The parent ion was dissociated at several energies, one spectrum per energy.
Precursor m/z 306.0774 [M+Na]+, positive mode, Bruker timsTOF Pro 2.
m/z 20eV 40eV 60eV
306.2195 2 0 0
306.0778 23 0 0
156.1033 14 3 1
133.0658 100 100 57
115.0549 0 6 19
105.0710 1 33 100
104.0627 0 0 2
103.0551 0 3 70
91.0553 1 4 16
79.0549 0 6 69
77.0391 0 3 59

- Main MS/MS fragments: 105.0710 C8H9+, 103.0551 C8H7+, 91.0553 C7H7+, 79.0549 C6H7+, 77.0391 C6H5+
- Write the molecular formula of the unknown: C13H17NO4S
- Proposed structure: CCc1cccc(S(=O)(=O)N2CCC(C(=O)O)C2)c1
